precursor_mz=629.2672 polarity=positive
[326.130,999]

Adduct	[2M+Na]+
Formula	C16H18FN3O2
Rdbe	9
Instrument	Bruker timsTOF Pro 2
Collision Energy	20/40/60 eV combined
Ccs	252.2
